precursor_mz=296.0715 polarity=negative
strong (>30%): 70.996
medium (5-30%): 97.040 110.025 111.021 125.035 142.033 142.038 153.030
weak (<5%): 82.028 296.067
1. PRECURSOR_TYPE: [M-H]-
2. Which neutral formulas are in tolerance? C12H15N3O4S (+1.5 ppm), C15H12ClN5 (+2.2 ppm), C9H14ClF2N5O2 (-5.5 ppm), C11H18Cl2FN3O (-7.8 ppm), C6H15ClF3N5O3 (-9.3 ppm); 46 CHNOPSFCl formulas within 10 ppm
3. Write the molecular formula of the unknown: C12H15N3O4S
4. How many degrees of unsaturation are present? 7
5. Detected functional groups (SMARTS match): amide, imide, methoxy, thiazole
6. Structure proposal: COCc1nc(C)c(C(=O)NC2CCC(=O)NC2=O)s1
7. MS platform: Bruker timsTOF Pro 2
8. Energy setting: 40 eV
9. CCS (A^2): 170.5
